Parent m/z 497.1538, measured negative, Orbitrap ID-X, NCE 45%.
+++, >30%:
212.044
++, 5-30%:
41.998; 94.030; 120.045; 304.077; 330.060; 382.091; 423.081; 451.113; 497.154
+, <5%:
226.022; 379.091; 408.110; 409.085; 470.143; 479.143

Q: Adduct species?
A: [M-H]-
Q: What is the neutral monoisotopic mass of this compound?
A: 498.1627
Q: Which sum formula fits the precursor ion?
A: C24H20F3N6O3-
Q: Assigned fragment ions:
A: 212.044 C9H5F3N3-, 94.030 C5H4NO-, 41.998 CNO-
Q: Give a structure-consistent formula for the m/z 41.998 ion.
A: CNO-
Q: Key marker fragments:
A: 41.998 = cyanate
Q: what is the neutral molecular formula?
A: C24H21F3N6O3
Q: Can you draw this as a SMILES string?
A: CCOCCn1cc(C(=O)Nc2ccc(-n3nc(-c4cccnc4)cc3C(F)(F)F)cn2)ccc1=O
